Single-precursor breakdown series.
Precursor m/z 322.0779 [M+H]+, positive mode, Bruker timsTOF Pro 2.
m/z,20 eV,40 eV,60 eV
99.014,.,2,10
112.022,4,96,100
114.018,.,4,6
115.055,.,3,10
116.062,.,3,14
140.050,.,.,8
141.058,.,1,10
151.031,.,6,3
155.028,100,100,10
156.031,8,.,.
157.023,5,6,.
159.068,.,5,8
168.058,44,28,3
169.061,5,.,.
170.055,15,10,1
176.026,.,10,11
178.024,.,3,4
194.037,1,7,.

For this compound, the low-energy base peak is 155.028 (C6H7N2OS+) and the high-energy base peak is 112.022 (C5H6NS+).
{"fragments": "176.026 C10H7ClN+, 168.058 C9H11ClN+, 155.028 C6H7N2OS+, 141.058 C10H7N+, 116.062 C9H8+, 115.055 C9H7+, 112.022 C5H6NS+", "formula": "C15H16ClN3OS", "smiles": "Clc1ccc2c(c1)CCN(C(=O)NCCc1nccs1)C2"}
